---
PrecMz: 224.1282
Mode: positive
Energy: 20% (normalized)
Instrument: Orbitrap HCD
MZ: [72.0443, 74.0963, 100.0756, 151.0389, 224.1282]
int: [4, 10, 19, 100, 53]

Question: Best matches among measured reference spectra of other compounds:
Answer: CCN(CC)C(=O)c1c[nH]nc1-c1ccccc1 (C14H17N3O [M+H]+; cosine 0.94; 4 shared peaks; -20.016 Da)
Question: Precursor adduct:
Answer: [M+H]+
Question: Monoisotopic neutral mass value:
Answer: 223.1208
Question: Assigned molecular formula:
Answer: C12H17NO3
Question: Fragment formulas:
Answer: 151.0389 C8H7O3+; 100.0756 C5H10NO+; 74.0963 C4H12N+; 72.0443 C3H6NO+
Question: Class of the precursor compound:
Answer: Methoxyphenols
Question: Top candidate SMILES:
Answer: CCN(CC)C(=O)c1ccc(O)c(OC)c1
Question: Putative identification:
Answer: Ethamivan
